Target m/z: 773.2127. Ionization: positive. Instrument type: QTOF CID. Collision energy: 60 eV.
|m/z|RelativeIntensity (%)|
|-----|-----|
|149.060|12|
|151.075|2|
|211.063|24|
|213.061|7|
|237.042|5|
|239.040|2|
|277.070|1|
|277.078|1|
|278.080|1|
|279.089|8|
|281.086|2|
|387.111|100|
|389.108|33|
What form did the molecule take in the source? [2M+H]+. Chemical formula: C20H19ClN2O4. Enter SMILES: CC1Oc2ccccc2OC1C(=O)Nc1ccc(N2CCCC2=O)c(Cl)c1. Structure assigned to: N-[3-chloro-4-(2-oxopyrrolidin-1-yl)phenyl]-3-methyl-2,3-dihydro-1,4-benzodioxine-2-carboxamide.
